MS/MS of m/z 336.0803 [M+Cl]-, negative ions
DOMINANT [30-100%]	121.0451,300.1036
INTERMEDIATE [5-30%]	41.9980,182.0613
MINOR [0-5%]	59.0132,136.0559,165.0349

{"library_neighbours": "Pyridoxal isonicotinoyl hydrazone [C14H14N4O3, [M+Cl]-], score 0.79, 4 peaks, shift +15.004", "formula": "C17H16FNO3", "diagnostic_ions": "59.0132 = acetate or sugar cross-ring ion, 41.9980 = cyanate", "smiles": "c1(CC(=O)NC(CC(=O)O)c2cccc(F)c2)ccccc1", "instrument": "Orbitrap ID-X", "collision_energy": "merged NCE 15/20/60"}
